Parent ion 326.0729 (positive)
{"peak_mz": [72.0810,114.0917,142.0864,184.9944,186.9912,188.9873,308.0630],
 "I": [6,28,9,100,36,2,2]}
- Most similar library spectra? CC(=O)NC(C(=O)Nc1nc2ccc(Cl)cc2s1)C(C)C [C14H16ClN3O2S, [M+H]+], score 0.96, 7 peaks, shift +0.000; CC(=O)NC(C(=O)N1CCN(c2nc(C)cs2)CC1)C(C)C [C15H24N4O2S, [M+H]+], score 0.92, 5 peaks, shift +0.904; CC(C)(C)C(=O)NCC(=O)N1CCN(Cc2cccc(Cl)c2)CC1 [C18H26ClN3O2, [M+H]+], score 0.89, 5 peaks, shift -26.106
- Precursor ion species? [M+H]+
- Neutral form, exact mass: 325.0652
- Formula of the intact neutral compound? C14H16ClN3O2S
- Exercise: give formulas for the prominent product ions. 184.9944 C7H6ClN2S+, 142.0864 C7H12NO2+, 114.0917 C6H12NO+, 72.0810 C4H10N+
- Total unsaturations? 8
- Does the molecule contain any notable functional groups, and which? amide; benzene ring; thiazole; aryl chloride
- Assigned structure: CC(=O)NC(C(=O)Nc1nc2cc(Cl)ccc2s1)C(C)C
- MS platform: Bruker timsTOF Pro 2
- CE: 20 eV
- Collision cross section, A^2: 174.6
